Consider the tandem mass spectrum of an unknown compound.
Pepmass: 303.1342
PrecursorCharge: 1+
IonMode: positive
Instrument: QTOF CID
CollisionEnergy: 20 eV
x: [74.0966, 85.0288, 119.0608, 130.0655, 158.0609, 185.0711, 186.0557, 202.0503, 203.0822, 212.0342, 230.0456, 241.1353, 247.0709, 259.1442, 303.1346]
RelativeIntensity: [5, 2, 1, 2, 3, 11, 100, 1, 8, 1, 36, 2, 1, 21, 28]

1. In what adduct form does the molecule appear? [M+H]+
2. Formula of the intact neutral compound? C16H18N2O4
3. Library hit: 4-(2-methylpropyl)-1,5-dioxo-1H,2H,3H,3aH,4H,5H-pyrrolo[1,2-a]quinazoline-3a-carboxylic acid
4. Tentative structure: CC(C)CN1C(=O)c2ccccc2N2C(=O)CCC12C(=O)O
